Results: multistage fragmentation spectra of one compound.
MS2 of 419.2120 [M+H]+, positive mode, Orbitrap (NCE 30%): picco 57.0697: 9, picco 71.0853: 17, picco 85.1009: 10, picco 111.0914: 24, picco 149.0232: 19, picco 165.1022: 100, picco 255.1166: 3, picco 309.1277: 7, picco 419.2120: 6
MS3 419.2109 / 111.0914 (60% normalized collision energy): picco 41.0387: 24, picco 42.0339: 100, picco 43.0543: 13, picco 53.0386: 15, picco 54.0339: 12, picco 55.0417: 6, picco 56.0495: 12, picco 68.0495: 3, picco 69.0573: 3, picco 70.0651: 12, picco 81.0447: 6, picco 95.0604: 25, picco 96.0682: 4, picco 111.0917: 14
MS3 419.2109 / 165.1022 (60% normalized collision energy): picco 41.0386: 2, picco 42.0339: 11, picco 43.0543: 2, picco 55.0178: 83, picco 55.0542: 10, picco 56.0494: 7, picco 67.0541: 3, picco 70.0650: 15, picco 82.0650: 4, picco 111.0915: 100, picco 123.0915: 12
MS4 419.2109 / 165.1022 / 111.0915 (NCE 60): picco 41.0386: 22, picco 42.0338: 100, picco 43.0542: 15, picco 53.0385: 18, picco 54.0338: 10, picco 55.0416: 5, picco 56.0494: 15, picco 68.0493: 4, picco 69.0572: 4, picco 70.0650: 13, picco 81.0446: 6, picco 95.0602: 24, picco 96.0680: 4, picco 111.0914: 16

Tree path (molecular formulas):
C21H31N4O3S+, minus C15H20N2O3S gives C6H11N2+
C21H31N4O3S+, minus C12H18N2O2S gives C9H13N2O+, minus C3H2O gives C6H11N2+
- What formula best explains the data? C21H30N4O3S
- Structure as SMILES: Cc1ccc(S(=O)(=O)N2CCN(C(=O)CCn3nc(C)c(C)c3C)CC2)cc1C
- Compound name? 1-[(3,4-dimethylphenyl)sulfonyl]-4-[3-(3,4,5-trimethyl-1H-pyrazol-1-yl)propanoyl]piperazine
